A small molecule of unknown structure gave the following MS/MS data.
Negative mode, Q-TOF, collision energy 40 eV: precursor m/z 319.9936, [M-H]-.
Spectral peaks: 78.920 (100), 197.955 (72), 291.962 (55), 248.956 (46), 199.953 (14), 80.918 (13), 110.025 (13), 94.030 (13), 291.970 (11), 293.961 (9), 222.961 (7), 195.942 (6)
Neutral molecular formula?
C14H12BrNO3
Propose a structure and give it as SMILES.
O=C(NC1CCOc2c(Br)cccc21)c1ccoc1
